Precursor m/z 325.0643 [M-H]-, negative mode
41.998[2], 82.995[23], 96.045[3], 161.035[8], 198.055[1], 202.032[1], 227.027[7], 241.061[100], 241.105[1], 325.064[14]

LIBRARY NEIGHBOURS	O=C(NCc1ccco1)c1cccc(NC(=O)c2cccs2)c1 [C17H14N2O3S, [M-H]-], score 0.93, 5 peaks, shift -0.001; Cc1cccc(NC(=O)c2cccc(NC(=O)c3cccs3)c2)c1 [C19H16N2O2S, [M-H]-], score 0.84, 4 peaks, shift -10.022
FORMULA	C17H14N2O3S
FRAGMENTS	241.061 C13H9N2O3-; 161.035 C8H5N2O2-; 82.995 C4H3S-
SMILES	O=C(Nc1ccccc1C(=O)NCc1ccco1)c1cccs1
INSTRUMENT	Orbitrap ID-X
COLLISION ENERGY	30% (normalized)
